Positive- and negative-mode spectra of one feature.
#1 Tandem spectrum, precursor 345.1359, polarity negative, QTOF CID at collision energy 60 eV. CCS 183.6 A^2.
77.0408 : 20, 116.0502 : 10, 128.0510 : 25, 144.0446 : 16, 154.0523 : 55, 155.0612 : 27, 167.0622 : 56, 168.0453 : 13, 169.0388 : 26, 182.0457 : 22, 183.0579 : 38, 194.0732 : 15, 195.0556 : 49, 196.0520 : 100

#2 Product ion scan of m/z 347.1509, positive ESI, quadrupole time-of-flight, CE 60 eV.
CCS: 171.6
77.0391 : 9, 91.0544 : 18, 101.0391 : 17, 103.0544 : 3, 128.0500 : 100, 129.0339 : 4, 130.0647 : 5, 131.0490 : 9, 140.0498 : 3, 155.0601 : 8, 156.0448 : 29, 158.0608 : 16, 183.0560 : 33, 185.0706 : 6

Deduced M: 346.1432 from 345.1359 as [M-H]-, 346.1436 from 347.1509 as [M+H]+.
formula	C20H18N4O2
fragments	from the [M-H]- precursor, 196.0520 C11H6N3O-, 195.0556 C12H7N2O-, 183.0579 C11H7N2O-, 167.0622 C11H7N2-, 154.0523 C10H6N2-
smiles	O=C(CNC(=O)c1ccccc1-c1cncnc1)NCc1ccccc1
